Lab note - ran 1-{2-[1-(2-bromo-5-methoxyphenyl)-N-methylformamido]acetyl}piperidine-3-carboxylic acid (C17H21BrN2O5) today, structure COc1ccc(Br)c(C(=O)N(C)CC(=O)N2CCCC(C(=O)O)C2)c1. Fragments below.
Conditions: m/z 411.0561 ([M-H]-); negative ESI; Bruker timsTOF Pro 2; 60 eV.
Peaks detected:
{78.9192  1000 "Br-" / 98.0157  44 / 128.0729  435 "C6H10NO2-" / 166.0741  229}
Ion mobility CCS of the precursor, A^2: 182.1
